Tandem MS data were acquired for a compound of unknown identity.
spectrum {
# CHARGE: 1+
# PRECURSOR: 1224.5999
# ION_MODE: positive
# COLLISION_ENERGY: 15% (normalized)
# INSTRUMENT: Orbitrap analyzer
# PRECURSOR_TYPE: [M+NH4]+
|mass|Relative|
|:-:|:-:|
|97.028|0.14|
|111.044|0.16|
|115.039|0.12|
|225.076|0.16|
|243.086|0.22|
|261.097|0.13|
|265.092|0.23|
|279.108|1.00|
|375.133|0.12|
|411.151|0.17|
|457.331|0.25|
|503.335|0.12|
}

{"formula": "C57H90O27", "class": "Terpene glycosides", "smiles": "CC1OC(OC2C(OC(=O)C34CCC(C)(C)CC3C3=CCC5C6(C)CC(O)C(OC7OC(CO)C(O)C(O)C7OC7OCC(O)C(O)C7O)C(C)(C(=O)O)C6CCC5(C)C3(C)CC4)OCC(O)C2O)C(O)C(O)C1OC1OCC(O)C(O)C1O"}
